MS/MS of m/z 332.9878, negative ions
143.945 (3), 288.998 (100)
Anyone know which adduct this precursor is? [M-H]-. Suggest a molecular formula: C14H11BrN2O3. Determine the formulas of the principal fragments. 288.998 C13H10BrN2O-. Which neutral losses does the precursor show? CO2 (carbon dioxide) to 288.998. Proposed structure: O=C(O)C1CN(C(=O)c2cc(Br)c[nH]2)c2ccccc21. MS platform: Bruker timsTOF Pro 2. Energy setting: 20 eV. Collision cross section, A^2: 164.4.
